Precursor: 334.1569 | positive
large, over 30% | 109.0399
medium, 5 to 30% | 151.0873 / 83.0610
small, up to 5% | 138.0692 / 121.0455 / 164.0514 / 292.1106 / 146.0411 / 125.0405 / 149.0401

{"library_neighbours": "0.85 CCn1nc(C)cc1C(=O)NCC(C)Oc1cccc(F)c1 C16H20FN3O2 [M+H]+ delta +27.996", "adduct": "[M+H]+", "neutral_mass": "333.1489", "formula": "C17H20FN3O3", "smiles": "c1cc(F)ccc1C(CNC(=O)c1cn(C(C)C)nc1C)C(=O)O", "name": "2-(4-fluorophenyl)-3-{[3-methyl-1-(propan-2-yl)-1H-pyrazol-4-yl]formamido}propanoic acid", "instrument": "Bruker timsTOF Pro 2", "collision_energy": "40 eV", "ccs": "182.7"}
